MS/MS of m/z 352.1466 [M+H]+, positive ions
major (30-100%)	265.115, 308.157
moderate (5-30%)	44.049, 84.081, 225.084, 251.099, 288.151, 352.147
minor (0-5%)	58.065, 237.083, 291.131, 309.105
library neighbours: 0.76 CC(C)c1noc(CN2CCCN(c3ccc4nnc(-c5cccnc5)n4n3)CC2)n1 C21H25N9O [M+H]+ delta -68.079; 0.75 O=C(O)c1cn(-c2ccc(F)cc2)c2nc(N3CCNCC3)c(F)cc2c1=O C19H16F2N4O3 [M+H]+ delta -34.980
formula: C17H19F2N3O3
fragments: 308.157 C16H20F2N3O+; 291.131 C16H17F2N2O+; 288.151 C16H19FN3O+; 265.115 C14H15F2N2O+; 251.099 C13H13F2N2O+; 225.084 C11H11F2N2O+; 84.081 C5H10N+; 44.049 C2H6N+
smiles: CCn1cc(C(=O)O)c(=O)c2cc(F)c(N3CCNC(C)C3)c(F)c21
name: lomefloxacin
instrument: Orbitrap ID-X
collision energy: NCE 30%
